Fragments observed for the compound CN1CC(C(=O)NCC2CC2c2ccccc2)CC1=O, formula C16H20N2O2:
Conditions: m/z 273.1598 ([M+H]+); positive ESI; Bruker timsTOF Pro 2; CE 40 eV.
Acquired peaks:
m/z  intensidad
70.0658  5
91.0547  100
98.0607  40
103.0548  3
115.0548  11
116.0627  29
126.0563  14
129.0706  20
131.0864  89
155.0840  2
170.0970  3
CCS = 156.8
